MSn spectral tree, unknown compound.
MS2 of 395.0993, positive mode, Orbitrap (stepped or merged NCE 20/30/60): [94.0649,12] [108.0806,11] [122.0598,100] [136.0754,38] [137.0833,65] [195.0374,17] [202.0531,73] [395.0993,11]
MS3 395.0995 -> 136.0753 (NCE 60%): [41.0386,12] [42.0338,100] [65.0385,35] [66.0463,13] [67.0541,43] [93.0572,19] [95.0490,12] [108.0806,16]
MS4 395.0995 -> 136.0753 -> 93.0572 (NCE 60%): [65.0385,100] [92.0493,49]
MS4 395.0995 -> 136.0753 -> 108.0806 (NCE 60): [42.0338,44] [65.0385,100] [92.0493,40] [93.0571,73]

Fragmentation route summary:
C14H18F3N4O4S+ -(C6H8F3N3O3S)-> C8H10NO+ -(C2H3O)-> C6H7N+
C14H18F3N4O4S+ -(C6H8F3N3O3S)-> C8H10NO+ -(CO)-> C7H10N+
How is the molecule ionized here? [M+H]+. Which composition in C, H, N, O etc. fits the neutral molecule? C14H17F3N4O4S. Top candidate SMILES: FC(F)(F)c1[nH]nc(C(=O)N2CC3(C2)C(C(=O)NC)CCS3(=O)=O)c1C.
